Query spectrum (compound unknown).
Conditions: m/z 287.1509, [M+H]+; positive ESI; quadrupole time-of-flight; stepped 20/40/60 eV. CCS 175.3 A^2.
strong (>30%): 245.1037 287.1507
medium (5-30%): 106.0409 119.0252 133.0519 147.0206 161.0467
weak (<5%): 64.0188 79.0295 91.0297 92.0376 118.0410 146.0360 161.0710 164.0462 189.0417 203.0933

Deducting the [M+H]+ adduct from the precursor gives 287.1509 - 1.0073 = 286.1436 Da.
Got 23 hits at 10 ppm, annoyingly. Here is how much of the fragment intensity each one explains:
C8H18N10S -0.1 ppm, 96%
C15H18N4O2 +2.3 ppm, 100%
C13H23N2O3P -3.5 ppm, 99%
C14H23ClN2O2 -4.1 ppm, 95%
C10H19ClN8 +5.3 ppm, 79%
The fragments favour C15H18N4O2 (+2.3 ppm; RDBE 9).
Here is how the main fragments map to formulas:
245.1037 C12H13N4O2+, loss of propene (C3H6)
203.0933 C10H11N4O+, loss of C5H8O
161.0467 C7H5N4O+, loss of C8H14O
119.0252 C6H3N2O+, loss of C9H16N2O
91.0297 C5H3N2+, loss of C10H16N2O2
Substructures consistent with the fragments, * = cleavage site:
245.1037 *c1noc2ncc(-c3nnc(C(C)CC)o3)cc12
119.0252 *c1cnc2onc(*)c2c1
Structure: CCC(C)c1nnc(-c2cnc3onc(C(C)C)c3c2)o1 (C15H18N4O2).
